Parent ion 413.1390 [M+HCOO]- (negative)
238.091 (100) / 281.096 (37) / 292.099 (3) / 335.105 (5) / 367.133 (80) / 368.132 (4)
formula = C17H24N2O5S
smiles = COC(=O)CCNC(=O)Cc1ccc(S(=O)(=O)N2CCCCC2)cc1
instrument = Bruker timsTOF Pro 2
collision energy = 20 eV
ccs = 192.3
